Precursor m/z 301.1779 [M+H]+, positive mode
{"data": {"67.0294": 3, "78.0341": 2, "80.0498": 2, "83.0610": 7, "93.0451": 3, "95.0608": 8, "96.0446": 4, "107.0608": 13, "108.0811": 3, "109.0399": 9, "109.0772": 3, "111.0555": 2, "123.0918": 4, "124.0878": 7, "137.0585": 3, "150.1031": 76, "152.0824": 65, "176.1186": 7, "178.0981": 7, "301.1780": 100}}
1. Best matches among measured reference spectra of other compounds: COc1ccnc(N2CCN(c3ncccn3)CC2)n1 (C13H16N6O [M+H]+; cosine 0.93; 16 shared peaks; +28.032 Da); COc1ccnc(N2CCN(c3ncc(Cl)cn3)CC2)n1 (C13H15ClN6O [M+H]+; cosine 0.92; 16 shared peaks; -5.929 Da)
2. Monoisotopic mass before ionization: 300.1699
3. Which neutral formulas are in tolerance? C12H21FN6O2 (-1.3 ppm), C15H20N6O (+2.5 ppm), C11H25FN2O6 (+3.2 ppm); 22 CHNOPSFCl formulas within 10 ppm
4. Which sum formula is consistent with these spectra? C15H20N6O
5. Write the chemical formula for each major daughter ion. 178.0981 C9H12N3O+; 176.1186 C10H14N3+; 152.0824 C7H10N3O+; 150.1031 C8H12N3+; 124.0878 C6H10N3+; 109.0399 C5H5N2O+; 107.0608 C6H7N2+; 95.0608 C5H7N2+
6. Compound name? 2-[4-(4-methoxypyrimidin-2-yl)piperazin-1-yl]-4,6-dimethylpyrimidine
7. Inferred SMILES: COc1ccnc(N2CCN(c3nc(C)cc(C)n3)CC2)n1
8. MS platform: Bruker timsTOF Pro 2
9. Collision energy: 20/40/60 eV combined
10. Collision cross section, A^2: 175.9
